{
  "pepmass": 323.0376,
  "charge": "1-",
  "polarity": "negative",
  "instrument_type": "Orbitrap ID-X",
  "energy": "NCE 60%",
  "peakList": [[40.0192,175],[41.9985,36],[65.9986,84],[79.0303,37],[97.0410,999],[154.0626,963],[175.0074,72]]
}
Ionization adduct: [M-H]-
What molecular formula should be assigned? C13H13ClN4O2S
Predicted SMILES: Cn1c(NC(=S)Nc2ccc(Cl)cc2)cc(=O)n(C)c1=O
